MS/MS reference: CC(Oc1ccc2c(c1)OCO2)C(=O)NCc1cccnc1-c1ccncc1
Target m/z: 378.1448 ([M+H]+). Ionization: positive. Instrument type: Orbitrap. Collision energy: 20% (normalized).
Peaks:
small peaks, up to 5%: m/z 183.0915
mid-size peaks, 5 to 30%: m/z 241.1207 168.0680
big peaks, over 30%: m/z 378.1446
